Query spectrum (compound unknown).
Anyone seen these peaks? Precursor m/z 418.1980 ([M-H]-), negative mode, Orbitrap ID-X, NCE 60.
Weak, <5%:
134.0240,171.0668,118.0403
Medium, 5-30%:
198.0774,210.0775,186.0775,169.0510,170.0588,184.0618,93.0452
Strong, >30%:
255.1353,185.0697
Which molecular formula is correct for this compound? C22H25N7O2. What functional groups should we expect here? aniline nitrogen; urea; benzene ring; pyridine; piperazine. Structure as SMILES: CCOc1ccccc1NC(=O)N1CCN(c2ccc(Nc3cccnc3)nn2)CC1.
